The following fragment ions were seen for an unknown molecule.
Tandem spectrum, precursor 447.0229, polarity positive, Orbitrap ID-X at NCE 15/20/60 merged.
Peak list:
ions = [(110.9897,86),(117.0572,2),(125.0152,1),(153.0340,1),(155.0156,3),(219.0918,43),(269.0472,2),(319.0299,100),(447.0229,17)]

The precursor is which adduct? [M+H]+. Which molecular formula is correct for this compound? C20H15ClN2O4S2. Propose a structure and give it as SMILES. O=C(OCCN(C1=NS(=O)(=O)c2ccccc21)c1ccc(Cl)cc1)c1cccs1.
